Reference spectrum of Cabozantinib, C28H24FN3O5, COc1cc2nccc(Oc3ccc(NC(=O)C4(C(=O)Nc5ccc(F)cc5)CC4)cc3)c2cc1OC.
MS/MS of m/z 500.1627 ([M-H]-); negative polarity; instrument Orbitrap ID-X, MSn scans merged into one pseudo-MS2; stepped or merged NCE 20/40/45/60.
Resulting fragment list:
{"mz_array": [90.035,110.041,146.025,178.067,280.084,295.108,363.133,500.161],
 "intensity_array": [0.04,0.43,0.05,0.81,0.10,0.28,0.07,1.00],
 "ann": ["C6H4N-","C6H5FN-","","C10H9FNO-","C16H12N2O3-","C17H15N2O3-","C21H19N2O4-","C28H23FN3O5-"]}
